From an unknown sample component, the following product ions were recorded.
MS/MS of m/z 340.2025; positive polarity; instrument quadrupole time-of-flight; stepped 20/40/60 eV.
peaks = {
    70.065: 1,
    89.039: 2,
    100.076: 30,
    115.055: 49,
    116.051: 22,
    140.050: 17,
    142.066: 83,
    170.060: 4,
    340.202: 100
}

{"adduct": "[M+H]+", "formula": "C20H25N3O2", "smiles": "C1(C(=O)N2CCC(CN3CCOCC3)C2)(c2ccc(C#N)cc2)CC1"}
